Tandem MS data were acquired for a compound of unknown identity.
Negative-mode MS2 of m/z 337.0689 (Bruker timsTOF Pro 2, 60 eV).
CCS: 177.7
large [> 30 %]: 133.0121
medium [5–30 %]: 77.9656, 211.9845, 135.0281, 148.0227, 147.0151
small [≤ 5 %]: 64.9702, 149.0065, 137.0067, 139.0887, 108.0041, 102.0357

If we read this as [M-H]-, the neutral should be 337.0689 + 1.0073 = 338.0762 Da.
Q: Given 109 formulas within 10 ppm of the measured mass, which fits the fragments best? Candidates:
C9H17F3N2O6S +0.7 ppm, 97%
C15H18N2O3S2 +0.9 ppm, 100%
C12H19FN2O4S2 -2.5 ppm, 100%
C10H13F3N6O2S -3.3 ppm, 100%
Tie-break: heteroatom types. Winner C15H18N2O3S2 (+0.9 ppm, RDBE 8); runner-up C12H19FN2O4S2 needs more element kinds.
Interpreting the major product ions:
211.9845 C8H6NO2S2-, loss of C7H11NO
135.0281 C8H7S-, loss of C7H10N2O3S
133.0121 C8H5S-, loss of C7H12N2O3S
77.9656 NO2S-, loss of C15H17NOS
64.9702 HO2S-, loss of C15H16N2OS
Matched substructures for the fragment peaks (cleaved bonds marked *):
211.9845 *NS(=O)(=O)c1csc2ccccc12
135.0281 *c1csc2ccccc12
133.0121 *c1csc2ccccc12
77.9656 *NS(*)(=O)=O
Answer: C15H18N2O3S2, CN1CCC(CNS(=O)(=O)c2csc3ccccc23)CC1=O
